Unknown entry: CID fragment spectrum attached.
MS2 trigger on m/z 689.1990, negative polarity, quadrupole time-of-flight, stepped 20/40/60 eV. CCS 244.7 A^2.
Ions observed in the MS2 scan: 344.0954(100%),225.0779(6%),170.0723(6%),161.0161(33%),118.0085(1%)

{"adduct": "[2M-H]-", "formula": "C16H13F2N5O2", "smiles": "O=C(c1ocnc1C(F)F)N1CCc2nc[nH]c2C1c1cccnc1"}
